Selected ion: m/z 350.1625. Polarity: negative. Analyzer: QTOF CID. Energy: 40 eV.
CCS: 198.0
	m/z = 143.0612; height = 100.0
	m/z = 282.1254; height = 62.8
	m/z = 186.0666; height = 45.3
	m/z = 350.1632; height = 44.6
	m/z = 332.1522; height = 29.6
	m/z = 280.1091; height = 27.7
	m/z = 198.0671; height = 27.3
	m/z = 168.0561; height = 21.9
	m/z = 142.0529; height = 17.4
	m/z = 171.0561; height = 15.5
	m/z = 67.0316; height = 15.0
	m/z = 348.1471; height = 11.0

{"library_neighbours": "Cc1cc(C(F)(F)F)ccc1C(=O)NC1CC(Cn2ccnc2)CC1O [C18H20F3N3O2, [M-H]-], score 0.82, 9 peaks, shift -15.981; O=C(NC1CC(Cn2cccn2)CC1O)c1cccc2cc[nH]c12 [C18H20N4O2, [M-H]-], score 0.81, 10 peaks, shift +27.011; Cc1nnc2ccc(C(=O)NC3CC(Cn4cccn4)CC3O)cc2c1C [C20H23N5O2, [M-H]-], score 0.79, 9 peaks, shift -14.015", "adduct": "[M-H]-", "formula": "C19H21N5O2", "neutral_losses": "H2O (water) to 332.1522", "groups": "amide, alcohol, benzene ring, imidazole", "smiles": "O=C(NC1CC(Cn2ccnc2)CC1O)c1ccc(-c2c[nH]cn2)cc1", "name": "rac-N-[(1R,2R)-2-hydroxy-4-[(1H-imidazol-1-yl)methyl]cyclopentyl]-4-(1H-imidazol-4-yl)benzamide"}
